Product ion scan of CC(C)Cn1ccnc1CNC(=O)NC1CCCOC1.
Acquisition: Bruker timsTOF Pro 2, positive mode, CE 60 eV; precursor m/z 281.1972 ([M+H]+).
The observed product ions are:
strong (>30%): 81.0452
medium (5-30%): 80.0502 83.0608 95.0604 96.0807 137.1079
weak (<5%): 122.0850
Collision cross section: 171.8
